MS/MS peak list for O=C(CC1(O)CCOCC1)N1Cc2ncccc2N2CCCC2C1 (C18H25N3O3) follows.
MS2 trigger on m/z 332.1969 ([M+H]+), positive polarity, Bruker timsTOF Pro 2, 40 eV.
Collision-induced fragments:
314.1863 (0.088) C18H24N3O2+, 284.1755 (0.116) C17H22N3O+, 216.1137 (0.679) C12H14N3O+, 190.1347 (1.000) C11H16N3+, 188.1178 (0.139) C11H14N3+, 173.1079 (0.414) C11H13N2+, 161.1087 (0.078) C10H13N2+, 107.0497 (0.124) C7H7O+
Collision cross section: 176.2
